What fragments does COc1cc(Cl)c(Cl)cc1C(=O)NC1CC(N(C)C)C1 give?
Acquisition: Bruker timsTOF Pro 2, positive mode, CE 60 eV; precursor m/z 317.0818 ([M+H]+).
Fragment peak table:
m/z;RelativeIntensity;label
98.0967;8.3;C6H12N+
108.9844;7.5;C6H2Cl+
110.9999;12.1;C6H4Cl+
131.9533;10.8;C5H2Cl2+
144.9613;29.4;C6H3Cl2+
159.9482;100.0;C6H2Cl2O+
187.9434;24.2;C7H2Cl2O2+
202.9671;39.4;C8H5Cl2O2+
CCS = 177.6
